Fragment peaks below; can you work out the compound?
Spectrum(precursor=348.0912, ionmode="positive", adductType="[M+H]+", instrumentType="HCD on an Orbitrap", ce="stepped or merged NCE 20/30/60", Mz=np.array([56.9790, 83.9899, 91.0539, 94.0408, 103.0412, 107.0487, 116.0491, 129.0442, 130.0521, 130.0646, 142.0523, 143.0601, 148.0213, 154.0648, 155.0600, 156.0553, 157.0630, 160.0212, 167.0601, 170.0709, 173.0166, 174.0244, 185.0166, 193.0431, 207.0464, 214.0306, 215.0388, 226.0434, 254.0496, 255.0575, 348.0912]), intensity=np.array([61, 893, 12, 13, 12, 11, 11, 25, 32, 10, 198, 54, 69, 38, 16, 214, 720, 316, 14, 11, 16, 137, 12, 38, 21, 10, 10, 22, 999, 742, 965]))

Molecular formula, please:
C18H13N5OS
Which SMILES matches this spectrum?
c1ccc(OCc2nnc3sc(-c4cc5ccccc5[nH]4)nn23)cc1
